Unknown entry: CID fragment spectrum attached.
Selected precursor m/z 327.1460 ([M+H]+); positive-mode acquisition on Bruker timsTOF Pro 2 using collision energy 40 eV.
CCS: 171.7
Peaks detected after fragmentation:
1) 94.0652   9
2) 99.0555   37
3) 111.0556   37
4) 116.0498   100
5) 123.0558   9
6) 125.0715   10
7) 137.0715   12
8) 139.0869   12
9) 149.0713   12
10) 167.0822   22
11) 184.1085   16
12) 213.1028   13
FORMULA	C17H18N4O3
SMILES	Cn1cc(OC2COCC2NC(=O)Cc2ccc(C#N)cc2)cn1
